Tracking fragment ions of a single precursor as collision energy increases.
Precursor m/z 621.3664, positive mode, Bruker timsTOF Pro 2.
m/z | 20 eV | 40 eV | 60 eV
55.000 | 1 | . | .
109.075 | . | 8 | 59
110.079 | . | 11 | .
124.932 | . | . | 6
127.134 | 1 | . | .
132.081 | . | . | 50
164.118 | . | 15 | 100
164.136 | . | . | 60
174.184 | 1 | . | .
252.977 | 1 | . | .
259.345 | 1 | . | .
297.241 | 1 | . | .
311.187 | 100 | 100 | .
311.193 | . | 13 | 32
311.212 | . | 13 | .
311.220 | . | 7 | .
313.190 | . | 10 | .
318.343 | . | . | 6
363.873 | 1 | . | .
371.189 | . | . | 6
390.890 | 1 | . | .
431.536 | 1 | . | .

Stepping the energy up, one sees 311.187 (C18H23N4O+) lose its lead to 164.118 (C9H14N3+).
Q: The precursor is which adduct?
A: [2M+H]+
Q: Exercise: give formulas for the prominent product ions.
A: 311.187 C18H23N4O+, 164.118 C9H14N3+, 132.081 C9H10N+, 109.075 C6H9N2+
Q: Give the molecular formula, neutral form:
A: C18H22N4O
Q: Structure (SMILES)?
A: CC(C(=O)N1CCc2ccccc21)N1CCc2c(ncn2C)C1
